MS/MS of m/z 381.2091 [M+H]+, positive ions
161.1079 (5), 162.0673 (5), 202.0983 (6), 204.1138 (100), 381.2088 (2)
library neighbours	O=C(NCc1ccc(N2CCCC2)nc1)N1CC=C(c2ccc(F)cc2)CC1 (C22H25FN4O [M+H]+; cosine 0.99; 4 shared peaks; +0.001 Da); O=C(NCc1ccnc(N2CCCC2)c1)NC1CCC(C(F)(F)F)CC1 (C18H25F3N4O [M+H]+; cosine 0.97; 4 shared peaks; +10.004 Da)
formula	C22H25FN4O
smiles	O=C(NCc1ccc(N2CCCC2)nc1)N1CC=C(c2ccccc2F)CC1
name	4-(2-fluorophenyl)-N-{[6-(pyrrolidin-1-yl)pyridin-3-yl]methyl}-1,2,3,6-tetrahydropyridine-1-carboxamide
instrument	Bruker timsTOF Pro 2
collision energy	40 eV
ccs	194.2
